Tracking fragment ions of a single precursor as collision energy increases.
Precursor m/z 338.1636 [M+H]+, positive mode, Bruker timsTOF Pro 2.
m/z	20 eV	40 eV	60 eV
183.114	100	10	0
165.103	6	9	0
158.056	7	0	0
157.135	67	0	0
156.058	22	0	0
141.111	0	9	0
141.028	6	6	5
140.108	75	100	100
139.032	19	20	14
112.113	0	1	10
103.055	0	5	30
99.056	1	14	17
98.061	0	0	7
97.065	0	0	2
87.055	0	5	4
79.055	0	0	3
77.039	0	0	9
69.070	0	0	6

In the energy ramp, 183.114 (C9H15N2O2+) starts as the base peak and 140.108 (C8H14NO+) ends as it.
{"fragments": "183.114 C9H15N2O2+, 157.135 C8H17N2O+, 156.058 C8H11ClN+, 140.108 C8H14NO+, 139.032 C8H8Cl+, 103.055 C8H7+, 99.056 C4H7N2O+", "formula": "C17H24ClN3O2", "smiles": "C1CCCCN(CCNC(=O)NC(C)c2ccccc2Cl)C1=O"}
